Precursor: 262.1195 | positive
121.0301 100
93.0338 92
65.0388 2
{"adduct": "[M+H]+", "formula": "C13H15N3O3", "precursor_ion": "C13H16N3O3+", "groups": "amide, benzene ring", "smiles": "N(C(=O)c1ccc(OCCC)cc1)c1nonc1C", "instrument": "Bruker timsTOF Pro 2", "collision_energy": "60 eV", "ccs": "161.2"}
